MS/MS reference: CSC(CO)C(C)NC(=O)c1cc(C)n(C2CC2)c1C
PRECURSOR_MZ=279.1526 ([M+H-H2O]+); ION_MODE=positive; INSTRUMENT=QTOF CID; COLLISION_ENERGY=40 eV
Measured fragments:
77.0388 <3.0>, 91.0543 <3.6>, 119.0737 <2.6>, 120.0449 <6.8>, 121.0525 <6.2>, 134.0970 <6.1>, 162.0923 <100.0>
